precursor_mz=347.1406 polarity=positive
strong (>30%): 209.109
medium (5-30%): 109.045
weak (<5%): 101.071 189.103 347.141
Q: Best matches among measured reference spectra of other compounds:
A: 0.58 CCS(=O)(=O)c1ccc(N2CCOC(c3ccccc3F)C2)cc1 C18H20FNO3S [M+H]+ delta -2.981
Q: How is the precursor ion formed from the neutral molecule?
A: [M+H]+
Q: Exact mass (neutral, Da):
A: 346.1329
Q: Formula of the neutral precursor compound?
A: C18H19FN2O4
Q: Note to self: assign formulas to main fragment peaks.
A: 209.109 C11H14FN2O+, 109.045 C7H6F+
Q: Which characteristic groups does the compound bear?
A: urea, benzene ring, aryl fluoride
Q: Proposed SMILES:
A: c1cc2c(cc1OCCNC(=O)N(C)Cc1ccc(F)cc1)OCO2
Q: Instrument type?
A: Bruker timsTOF Pro 2
Q: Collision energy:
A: 20 eV
Q: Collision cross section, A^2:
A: 182.7
